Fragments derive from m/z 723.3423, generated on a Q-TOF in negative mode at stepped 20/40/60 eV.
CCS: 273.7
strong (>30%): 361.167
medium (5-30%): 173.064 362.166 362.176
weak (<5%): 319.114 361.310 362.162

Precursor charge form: [2M-H]-. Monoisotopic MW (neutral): 362.1743. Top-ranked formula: C21H22N4O2. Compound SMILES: CCCOc1ccc2[nH]cc(CCNC(=O)c3cncc4[nH]ccc34)c2c1.
